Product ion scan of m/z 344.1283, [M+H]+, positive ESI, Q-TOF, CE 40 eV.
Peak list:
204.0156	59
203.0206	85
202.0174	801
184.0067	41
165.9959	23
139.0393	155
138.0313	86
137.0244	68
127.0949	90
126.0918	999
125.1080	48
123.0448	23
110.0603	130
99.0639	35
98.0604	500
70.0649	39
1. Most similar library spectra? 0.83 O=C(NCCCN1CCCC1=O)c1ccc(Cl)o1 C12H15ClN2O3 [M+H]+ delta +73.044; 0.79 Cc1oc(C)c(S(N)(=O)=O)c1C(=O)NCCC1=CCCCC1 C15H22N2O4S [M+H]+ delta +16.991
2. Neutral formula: C14H21N3O5S
3. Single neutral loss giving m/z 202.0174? C7H14N2O
4. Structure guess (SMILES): Cc1oc(C)c(S(N)(=O)=O)c1C(=O)NCCCN1CCCC1=O
5. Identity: 2,5-dimethyl-N-[3-(2-oxopyrrolidin-1-yl)propyl]-4-sulfamoylfuran-3-carboxamide
